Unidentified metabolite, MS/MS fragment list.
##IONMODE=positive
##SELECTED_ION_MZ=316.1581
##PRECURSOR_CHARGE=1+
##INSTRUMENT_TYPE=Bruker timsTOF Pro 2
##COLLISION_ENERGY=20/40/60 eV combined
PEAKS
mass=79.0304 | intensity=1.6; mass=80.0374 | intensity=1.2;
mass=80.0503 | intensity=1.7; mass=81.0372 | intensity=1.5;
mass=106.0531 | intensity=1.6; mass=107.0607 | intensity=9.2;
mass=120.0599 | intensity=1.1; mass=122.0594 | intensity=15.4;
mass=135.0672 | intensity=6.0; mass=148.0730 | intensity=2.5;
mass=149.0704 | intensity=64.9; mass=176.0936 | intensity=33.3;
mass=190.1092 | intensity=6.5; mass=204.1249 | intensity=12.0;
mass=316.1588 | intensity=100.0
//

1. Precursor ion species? [M+H]+
2. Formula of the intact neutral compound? C16H18FN5O
3. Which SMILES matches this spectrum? CCC(CNc1ccc2nnc(C)n2n1)Oc1ccccc1F
